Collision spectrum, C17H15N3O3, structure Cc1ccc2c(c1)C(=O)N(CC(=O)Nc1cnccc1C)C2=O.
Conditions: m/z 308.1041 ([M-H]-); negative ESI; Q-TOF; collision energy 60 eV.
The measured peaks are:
[
{91.056, 8}
{116.050, 6}
{119.052, 2}
{132.042, 4}
{160.041, 100}
{174.057, 4}
]
Collision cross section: 174.8
